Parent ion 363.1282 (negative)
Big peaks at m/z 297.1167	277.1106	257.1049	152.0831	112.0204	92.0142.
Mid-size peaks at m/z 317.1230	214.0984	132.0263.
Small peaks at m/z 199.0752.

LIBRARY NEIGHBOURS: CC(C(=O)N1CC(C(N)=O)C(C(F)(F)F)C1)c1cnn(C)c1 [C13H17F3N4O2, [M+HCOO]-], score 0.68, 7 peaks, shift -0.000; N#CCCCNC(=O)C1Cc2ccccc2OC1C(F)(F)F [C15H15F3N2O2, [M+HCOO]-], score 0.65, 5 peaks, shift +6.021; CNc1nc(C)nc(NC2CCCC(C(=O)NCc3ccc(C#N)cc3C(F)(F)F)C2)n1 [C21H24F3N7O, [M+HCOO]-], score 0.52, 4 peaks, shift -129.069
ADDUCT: [M+HCOO]-
NEUTRAL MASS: 318.1304
FORMULA: C13H17F3N4O2
SMILES: C(N)(=O)C1CN(c2cc(C)nc(COC)n2)CC1C(F)(F)F
INSTRUMENT: Bruker timsTOF Pro 2
COLLISION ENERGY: stepped 20/40/60 eV
CCS: 182.0
